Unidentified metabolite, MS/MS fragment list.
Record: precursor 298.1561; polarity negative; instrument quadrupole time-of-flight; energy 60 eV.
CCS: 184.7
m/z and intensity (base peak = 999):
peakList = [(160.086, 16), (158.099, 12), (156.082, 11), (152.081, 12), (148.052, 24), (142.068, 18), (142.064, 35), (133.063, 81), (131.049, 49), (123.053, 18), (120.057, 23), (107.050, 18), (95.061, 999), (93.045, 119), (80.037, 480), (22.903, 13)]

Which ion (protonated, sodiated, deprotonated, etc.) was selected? [M-H]-
Which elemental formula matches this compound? C17H21N3O2
Structure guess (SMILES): CCc1nc[nH]c1C(=O)N1CCOC(C)(c2ccccc2)C1
Compound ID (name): 4-(4-ethyl-1H-imidazole-5-carbonyl)-2-methyl-2-phenylmorpholine
